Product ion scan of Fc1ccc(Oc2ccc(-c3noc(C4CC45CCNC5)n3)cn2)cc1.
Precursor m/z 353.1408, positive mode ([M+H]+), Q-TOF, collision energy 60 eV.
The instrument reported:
68.050 29 C4H6N+
70.065 69 C4H8N+
77.039 21 C6H5+
79.055 19 C6H7+
82.065 12 C5H8N+
91.029 57 C5H3N2+
94.065 11 C6H8N+
95.029 14 C6H4F+
96.081 17 C6H10N+
106.040 20 C5H4N3+
106.065 11
118.040 100 C6H4N3+
133.045 19
160.056 11 C10H7FN+
161.063 15 C10H8FN+
182.072 11 C11H8N3+
186.060 11
215.062 46
230.073 89 C12H9FN3O+
231.060 70
